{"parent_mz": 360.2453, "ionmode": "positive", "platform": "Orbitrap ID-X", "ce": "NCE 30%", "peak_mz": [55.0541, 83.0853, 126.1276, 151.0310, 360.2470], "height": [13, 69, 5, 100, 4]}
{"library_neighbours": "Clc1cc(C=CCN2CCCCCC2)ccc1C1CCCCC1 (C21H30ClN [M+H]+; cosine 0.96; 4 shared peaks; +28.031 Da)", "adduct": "[M+H]+", "formula": "C23H34ClN", "smiles": "CCN(CC=Cc1ccc(C2CCCCC2)c(Cl)c1)C1CCCCC1"}
